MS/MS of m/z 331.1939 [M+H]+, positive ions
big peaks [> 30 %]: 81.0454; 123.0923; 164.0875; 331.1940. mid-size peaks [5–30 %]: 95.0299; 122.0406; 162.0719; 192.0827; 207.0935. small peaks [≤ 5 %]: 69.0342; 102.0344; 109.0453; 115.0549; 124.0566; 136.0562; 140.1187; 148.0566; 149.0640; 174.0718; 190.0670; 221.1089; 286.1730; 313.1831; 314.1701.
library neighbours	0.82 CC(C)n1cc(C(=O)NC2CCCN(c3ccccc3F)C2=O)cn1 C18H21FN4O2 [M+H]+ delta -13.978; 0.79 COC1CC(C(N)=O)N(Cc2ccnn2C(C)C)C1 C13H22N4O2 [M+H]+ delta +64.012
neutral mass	330.1856
formula	C18H23FN4O
name	1-(2-fluorophenyl)-N-{[1-(propan-2-yl)-1H-pyrazol-3-yl]methyl}pyrrolidine-3-carboxamide
smiles	CC(C)n1ccc(CNC(=O)C2CCN(c3ccccc3F)C2)n1
instrument	Bruker timsTOF Pro 2
collision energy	20/40/60 eV combined
ccs	185.3
